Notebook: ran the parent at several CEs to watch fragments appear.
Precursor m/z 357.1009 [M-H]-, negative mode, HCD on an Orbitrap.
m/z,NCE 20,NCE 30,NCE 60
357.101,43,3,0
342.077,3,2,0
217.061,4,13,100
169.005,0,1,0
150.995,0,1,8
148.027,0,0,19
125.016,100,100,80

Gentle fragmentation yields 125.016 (C7H6Cl-) as the main ion, while stronger fragmentation makes 217.061 (C11H9N2O3-) the main ion.
Q: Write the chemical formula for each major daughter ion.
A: 217.061 C11H9N2O3-; 125.016 C7H6Cl-
Q: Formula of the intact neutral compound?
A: C19H19ClN2O3
Q: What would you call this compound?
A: 2-(4-chlorophenyl)-N-[4-methoxy-3-(2-oxopyrrolidin-1-yl)phenyl]acetamide
Q: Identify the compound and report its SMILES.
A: C(=O)(Cc1ccc(Cl)cc1)Nc1ccc(OC)c(N2CCCC2=O)c1
